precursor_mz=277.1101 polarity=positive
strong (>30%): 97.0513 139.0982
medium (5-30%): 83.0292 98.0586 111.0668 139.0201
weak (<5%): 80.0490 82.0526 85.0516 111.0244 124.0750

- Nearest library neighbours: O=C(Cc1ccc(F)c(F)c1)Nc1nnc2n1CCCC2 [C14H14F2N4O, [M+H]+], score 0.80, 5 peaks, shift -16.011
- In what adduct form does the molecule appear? [M+H]+
- Calc. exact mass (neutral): 276.1023
- Chemical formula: C13H13FN4O2
- Ring/double-bond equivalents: 9
- In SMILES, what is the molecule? c1cc(O)c(C(=O)Nc2nnc3n2CCCC3)c(F)c1
- Instrument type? Bruker timsTOF Pro 2
- Energy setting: 60 eV
- Collision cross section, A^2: 157.7
